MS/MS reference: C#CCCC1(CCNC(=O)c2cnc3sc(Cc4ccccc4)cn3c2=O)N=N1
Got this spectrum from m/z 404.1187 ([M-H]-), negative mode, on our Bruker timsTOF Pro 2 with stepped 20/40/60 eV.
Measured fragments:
MZ = np.array([133.0031, 164.0032, 209.0732, 211.0346, 212.0394, 212.0429, 241.0458, 254.0527, 258.0705, 283.0405, 336.0837, 376.1123])
i = np.array([3, 5, 3, 7, 36, 15, 8, 10, 41, 5, 10, 100])
CCS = 202.0
